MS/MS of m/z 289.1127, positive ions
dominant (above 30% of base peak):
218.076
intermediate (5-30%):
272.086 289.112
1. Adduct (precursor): [M+H]+
2. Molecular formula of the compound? C14H16N4OS
3. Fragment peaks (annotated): 272.086 C14H14N3OS+; 218.076 C11H12N3S+
4. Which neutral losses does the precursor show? H3N (ammonia) to 272.086
5. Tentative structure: NC(=O)CCSc1n[nH]c(-c2ccc3c(c2)CCC3)n1
6. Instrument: Bruker timsTOF Pro 2
7. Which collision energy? 20 eV
8. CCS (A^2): 169.6
